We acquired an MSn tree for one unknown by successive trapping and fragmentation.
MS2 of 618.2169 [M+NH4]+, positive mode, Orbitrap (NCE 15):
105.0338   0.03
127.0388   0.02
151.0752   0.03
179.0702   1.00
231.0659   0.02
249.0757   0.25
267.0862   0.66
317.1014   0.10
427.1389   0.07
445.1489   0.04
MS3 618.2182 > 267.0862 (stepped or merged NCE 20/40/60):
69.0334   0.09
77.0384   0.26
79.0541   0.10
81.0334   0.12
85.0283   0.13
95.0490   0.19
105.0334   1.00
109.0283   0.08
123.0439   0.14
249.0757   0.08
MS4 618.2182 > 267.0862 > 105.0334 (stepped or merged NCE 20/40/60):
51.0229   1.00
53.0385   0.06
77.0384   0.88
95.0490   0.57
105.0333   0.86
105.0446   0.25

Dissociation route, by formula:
C30H36NO13+ -(C17H21NO7)-> C13H15O6+ -(C6H10O5)-> C7H5O+
Formula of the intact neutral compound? C30H32O13. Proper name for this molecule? Benzoyloxypaeoniflorin. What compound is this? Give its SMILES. CC12CC3(O)OC(O1)C1(COC(=O)c4ccc(O)cc4)C3CC21OC1OC(COC(=O)c2ccccc2)C(O)C(O)C1O.
